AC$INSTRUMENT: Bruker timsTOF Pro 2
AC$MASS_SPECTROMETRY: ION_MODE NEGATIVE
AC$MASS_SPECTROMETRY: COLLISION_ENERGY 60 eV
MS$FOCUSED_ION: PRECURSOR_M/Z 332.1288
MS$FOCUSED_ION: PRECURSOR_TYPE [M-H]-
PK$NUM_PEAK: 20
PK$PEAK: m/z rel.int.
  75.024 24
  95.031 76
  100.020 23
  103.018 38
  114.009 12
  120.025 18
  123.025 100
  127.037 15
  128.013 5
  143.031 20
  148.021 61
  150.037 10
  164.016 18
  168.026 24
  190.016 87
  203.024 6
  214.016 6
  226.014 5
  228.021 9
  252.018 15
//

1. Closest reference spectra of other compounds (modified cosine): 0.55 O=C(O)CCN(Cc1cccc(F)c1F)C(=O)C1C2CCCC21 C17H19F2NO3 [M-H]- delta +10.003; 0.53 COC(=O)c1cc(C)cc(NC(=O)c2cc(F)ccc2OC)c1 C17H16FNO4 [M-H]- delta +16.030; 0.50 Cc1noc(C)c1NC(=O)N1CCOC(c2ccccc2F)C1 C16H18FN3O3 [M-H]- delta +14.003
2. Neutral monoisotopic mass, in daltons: 333.1352
3. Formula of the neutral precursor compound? C16H19F4NO2
4. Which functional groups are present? amide, benzene ring
5. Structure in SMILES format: CCOc1ccccc1C(F)(F)C(=O)NCC1CCC(F)(F)C1
